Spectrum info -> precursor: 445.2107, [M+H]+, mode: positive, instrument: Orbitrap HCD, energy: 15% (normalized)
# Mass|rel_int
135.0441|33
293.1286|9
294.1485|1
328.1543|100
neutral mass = 444.2049
precursor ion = C27H29N2O4+
formula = C27H28N2O4
smiles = c1cccc(OC)c1C(=O)NCC(c1ccc(OCC)c(OC)c1)c1c[nH]c2ccccc12
